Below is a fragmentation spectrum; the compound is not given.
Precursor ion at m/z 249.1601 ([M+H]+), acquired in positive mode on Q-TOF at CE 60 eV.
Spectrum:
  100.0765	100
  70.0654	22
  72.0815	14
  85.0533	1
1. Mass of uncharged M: 248.1525
2. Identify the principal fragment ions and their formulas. 100.0765 C5H10NO+, 72.0815 C4H10N+, 70.0654 C4H8N+
3. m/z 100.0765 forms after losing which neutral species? C9H11NO
4. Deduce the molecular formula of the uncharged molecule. C14H20N2O2
5. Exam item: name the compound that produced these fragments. N-(2,5-dimethylphenyl)-2-(morpholin-4-yl)acetamide
6. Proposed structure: Cc1ccc(C)c(NC(=O)CN2CCOCC2)c1
